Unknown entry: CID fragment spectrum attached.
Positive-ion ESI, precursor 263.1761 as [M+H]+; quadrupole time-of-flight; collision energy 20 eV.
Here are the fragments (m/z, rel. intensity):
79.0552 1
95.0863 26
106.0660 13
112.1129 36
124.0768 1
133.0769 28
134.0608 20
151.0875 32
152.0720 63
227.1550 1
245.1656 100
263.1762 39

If [M+H]+ is correct, the neutral compound is 263.1761 - 1.0073 = 262.1688 Da.
7 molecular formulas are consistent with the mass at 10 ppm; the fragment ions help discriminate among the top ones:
C8H22N8S 0.0 ppm, 39%
C15H22N2O2 +2.7 ppm, 100%
C8H19FN8O +8.5 ppm, 51%
C15H22N2O2 was retained as the molecular formula: +2.7 ppm, RDBE 6, best fragment agreement.
Fragment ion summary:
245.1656 C15H21N2O+, loss of water (H2O)
151.0875 C8H11N2O+, loss of C7H12O
133.0769 C8H9N2+, loss of C7H14O2
112.1129 C7H14N+, loss of C8H9NO2
95.0863 C7H11+, loss of C8H12N2O2
Interpreted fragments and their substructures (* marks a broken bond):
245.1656 *CC(NC(=O)c1cccc(CC)n1)C1CCCC1
151.0875 *NC(=O)c1cccc(CC)n1
112.1129 *CC(N*)C1CCCC1
95.0863 *CC(*)C1CCCC1
Note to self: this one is CCc1cccc(C(=O)NC(CO)C2CCCC2)n1, C15H22N2O2.
